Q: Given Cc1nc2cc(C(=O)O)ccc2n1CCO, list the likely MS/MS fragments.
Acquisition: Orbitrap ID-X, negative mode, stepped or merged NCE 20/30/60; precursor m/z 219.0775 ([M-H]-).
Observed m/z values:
131.0609 706
145.0767 55
157.0767 103
175.0872 149
219.0771 999
